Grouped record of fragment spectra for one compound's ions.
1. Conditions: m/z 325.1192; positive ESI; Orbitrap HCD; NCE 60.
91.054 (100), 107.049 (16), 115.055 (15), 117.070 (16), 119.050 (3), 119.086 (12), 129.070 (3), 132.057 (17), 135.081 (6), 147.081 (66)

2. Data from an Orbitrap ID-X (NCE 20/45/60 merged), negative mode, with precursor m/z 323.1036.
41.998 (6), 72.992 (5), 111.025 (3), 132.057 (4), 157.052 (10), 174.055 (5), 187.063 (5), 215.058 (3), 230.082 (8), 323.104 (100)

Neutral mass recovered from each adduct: 324.1119 from 325.1192 as [M+H]+; 324.1109 from 323.1036 as [M-H]-.
formula: C18H16N2O4
fragments: from the [M+H]+ precursor, 147.081 C10H11O+; 132.057 C9H8O+; 117.070 C9H9+; 107.049 C7H7O+; 91.054 C7H7+
smiles: N(C(=O)C1(c2ccc(OC)cc2)CC1)c1cc(-c2ccco2)no1
name: N-[3-(FURAN-2-YL)-1,2-OXAZOL-5-YL]-1-(4-METHOXYPHENYL)CYCLOPROPANE-1-CARBOXAMIDE
